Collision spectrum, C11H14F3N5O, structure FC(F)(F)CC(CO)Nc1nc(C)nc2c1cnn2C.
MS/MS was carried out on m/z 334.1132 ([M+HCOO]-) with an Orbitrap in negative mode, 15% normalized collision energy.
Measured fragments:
162.079 = 21% C7H8N5-, 268.102 = 13% C11H12F2N5O-, 288.108 = 100% C11H13F3N5O-
